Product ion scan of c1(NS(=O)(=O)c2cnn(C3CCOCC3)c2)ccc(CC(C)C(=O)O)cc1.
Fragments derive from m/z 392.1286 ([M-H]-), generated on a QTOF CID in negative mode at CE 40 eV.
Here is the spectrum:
392.1302  42 "C18H22N3O5S-"
348.1401  7 "C17H22N3O3S-"
319.1012  17
308.0721  4 "C13H14N3O4S-"
306.0933  8 "C14H16N3O3S-"
215.0500  100
151.0876  97 "C8H11N2O-"
132.0819  19 "C9H10N-"
